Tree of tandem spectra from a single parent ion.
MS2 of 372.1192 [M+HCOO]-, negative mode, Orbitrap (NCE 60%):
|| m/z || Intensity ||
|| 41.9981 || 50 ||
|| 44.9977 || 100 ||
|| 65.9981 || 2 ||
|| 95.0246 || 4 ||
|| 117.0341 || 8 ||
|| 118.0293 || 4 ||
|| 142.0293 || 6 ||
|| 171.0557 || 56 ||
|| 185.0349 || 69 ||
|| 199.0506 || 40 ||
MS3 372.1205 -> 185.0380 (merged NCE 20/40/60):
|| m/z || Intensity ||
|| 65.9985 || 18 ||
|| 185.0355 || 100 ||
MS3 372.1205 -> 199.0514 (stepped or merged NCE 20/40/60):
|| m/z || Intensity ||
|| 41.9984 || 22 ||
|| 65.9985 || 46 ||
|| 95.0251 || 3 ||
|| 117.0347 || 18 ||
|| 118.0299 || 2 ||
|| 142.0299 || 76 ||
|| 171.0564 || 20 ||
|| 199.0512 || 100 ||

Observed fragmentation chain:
C18H18N3O6- -(C7H11NO4)-> C11H7N2O2-
Identify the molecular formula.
C17H17N3O4
SMILES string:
O=C(Cn1cnc2c(oc3ccccc32)c1=O)NC1CCOCC1
